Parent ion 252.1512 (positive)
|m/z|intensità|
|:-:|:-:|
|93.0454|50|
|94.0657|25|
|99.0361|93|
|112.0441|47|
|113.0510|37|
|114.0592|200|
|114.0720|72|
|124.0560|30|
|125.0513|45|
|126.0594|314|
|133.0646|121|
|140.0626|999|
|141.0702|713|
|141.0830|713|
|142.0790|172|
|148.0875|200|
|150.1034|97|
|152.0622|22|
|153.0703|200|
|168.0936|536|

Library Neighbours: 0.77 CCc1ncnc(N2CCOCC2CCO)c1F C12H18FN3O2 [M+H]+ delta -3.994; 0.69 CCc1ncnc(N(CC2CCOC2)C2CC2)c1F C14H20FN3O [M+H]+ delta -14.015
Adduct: [M+H]+
Formula: C13H18FN3O
Fragments: 168.0936 C8H11FN3+, 142.0790 C6H9FN3+, 140.0626 C6H7FN3+, 126.0594 C6H7FN2+, 125.0513 C6H6FN2+, 113.0510 C5H6FN2+, 112.0441 C5H5FN2+, 99.0361 C4H4FN2+
Smiles: O1CCN(c2ncnc(CC)c2F)C(C2CC2)C1
Instrument: Bruker timsTOF Pro 2
Collision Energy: 40 eV
Ccs: 155.6
